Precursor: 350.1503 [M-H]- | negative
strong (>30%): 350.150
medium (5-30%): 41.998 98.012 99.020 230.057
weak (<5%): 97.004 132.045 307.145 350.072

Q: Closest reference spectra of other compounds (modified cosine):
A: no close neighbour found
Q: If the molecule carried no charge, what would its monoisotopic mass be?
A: 351.1583
Q: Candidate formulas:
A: C16H25F3NO2P (+0.2 ppm), C15H30ClN3S2 (+1.7 ppm), C20H21N3O3 (-2.0 ppm), C9H23F2N5O7 (+2.9 ppm), C14H26ClF4NO2 (-3.5 ppm); 28 CHNOPSFCl formulas within 5 ppm
Q: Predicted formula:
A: C20H21N3O3
Q: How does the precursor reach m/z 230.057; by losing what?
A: C9H12
Q: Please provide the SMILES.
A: CC(C)(C(=O)Nc1ccc(CC2NC(=O)NC2=O)cc1)c1ccccc1
Q: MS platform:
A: Orbitrap ID-X, MSn scans merged into one pseudo-MS2
Q: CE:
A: NCE 20/40/45/60 merged
